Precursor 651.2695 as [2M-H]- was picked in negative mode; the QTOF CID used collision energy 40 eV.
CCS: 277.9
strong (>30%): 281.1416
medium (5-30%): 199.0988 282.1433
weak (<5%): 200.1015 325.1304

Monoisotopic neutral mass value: 326.1379
Which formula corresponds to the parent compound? C17H18N4O3
Interpreted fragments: 325.1304 C17H17N4O3-; 281.1416 C16H17N4O-; 199.0988 C11H11N4-
Resolved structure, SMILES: C1CC1c1n[nH]c(-c2cccc(NC(=O)C3(C(=O)O)CCC3)c2)n1
